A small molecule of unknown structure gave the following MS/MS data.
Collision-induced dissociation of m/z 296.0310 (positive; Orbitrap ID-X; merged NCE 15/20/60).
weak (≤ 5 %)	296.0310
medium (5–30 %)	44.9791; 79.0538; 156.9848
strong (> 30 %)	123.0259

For [M+H-H2O]+ the neutral molecule weighs 296.0310 + 17.0033 = 313.0343.
Elemental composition C14H13ClFNO2S (+1.1 ppm, RDBE 8), picked from 35 formulas within 5 ppm.
What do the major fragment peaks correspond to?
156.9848 C7H3ClFO+, loss of C7H9NS
123.0259 C7H7S+, loss of C7H5ClFNO
Fragment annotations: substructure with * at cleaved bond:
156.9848 *C(=O)c1c(F)cccc1Cl
123.0259 *CCC(*)c1cccs1
Result: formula C14H13ClFNO2S, SMILES O=C(NCCC(O)c1cccs1)c1c(F)cccc1Cl
The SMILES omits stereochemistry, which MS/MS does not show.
